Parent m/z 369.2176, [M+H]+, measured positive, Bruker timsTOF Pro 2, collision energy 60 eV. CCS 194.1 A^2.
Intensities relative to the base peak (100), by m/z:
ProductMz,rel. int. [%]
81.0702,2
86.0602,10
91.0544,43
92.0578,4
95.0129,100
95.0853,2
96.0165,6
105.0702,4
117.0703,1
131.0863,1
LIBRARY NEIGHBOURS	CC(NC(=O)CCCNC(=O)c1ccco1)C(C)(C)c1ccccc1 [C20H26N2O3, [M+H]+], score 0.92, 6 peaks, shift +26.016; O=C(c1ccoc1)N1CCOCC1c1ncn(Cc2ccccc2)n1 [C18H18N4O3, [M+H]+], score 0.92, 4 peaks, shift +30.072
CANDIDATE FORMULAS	C22H28N2O3 (+0.9 ppm), C15H33FN4OS2 (+6.4 ppm), C17H34FO5P (-6.7 ppm), C18H34ClFO4 (-7.2 ppm); 46 CHNOPSFCl formulas within 10 ppm
FORMULA	C22H28N2O3
FRAGMENTS	105.0702 C8H9+, 95.0129 C5H3O2+, 91.0544 C7H7+, 86.0602 C4H8NO+
SMILES	O=C(CCCNC(=O)c1ccco1)NCC1(c2ccccc2)CCCCC1
NAME	4-[(furan-2-yl)formamido]-N-[(1-phenylcyclohexyl)methyl]butanamide
